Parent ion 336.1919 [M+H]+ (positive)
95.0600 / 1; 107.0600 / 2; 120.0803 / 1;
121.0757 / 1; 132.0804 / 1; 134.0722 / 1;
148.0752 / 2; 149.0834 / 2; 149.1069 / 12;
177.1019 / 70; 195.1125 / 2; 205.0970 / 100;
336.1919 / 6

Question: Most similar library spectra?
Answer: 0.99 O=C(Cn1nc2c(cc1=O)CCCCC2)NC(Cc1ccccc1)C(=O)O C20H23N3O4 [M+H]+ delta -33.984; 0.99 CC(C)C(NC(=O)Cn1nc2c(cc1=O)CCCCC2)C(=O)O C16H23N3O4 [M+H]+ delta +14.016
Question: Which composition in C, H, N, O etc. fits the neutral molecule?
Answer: C17H25N3O4
Question: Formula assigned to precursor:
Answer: C17H26N3O4+
Question: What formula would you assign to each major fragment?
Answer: 205.0970 C11H13N2O2+, 177.1019 C10H13N2O+, 149.1069 C9H13N2+
Question: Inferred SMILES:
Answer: CC(C)CC(NC(=O)Cn1nc2c(cc1=O)CCCCC2)C(=O)O
Question: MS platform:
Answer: Orbitrap ID-X
Question: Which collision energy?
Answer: stepped or merged NCE 15/20/60
